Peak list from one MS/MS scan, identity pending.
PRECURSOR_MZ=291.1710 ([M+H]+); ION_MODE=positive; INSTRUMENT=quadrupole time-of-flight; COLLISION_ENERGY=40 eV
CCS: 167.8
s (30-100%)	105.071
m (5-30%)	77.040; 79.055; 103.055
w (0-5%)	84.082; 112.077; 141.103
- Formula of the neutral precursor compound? C16H22N2O3
- Functional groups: amide; benzene ring; pyrrolidine
- SMILES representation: CC1CN(C(=O)COCCc2ccccc2)CC1C(N)=O
